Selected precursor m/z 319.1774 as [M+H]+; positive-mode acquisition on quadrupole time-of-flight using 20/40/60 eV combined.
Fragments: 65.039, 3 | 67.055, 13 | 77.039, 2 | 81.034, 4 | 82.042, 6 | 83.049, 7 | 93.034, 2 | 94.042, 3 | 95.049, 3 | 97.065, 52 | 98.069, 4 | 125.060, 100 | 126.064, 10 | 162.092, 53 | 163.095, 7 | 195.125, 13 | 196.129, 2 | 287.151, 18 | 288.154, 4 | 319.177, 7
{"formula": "C16H22N4O3", "smiles": "COCc1ccc(CN2CCC(n3ccc(NC(C)=O)n3)C2)o1", "name": "N-[1-(1-{[5-(methoxymethyl)furan-2-yl]methyl}pyrrolidin-3-yl)-1H-pyrazol-3-yl]acetamide"}
